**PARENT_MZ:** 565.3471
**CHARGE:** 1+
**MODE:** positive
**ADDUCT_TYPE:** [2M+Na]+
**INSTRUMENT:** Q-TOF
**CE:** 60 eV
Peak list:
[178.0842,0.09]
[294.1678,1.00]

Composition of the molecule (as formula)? C14H25NO4. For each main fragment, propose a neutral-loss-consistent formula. 294.1678 C14H25NNaO4+, 178.0842 C8H13NNaO2+. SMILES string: COC1CC(CO)N(C(=O)CC2(O)CCCCC2)C1.
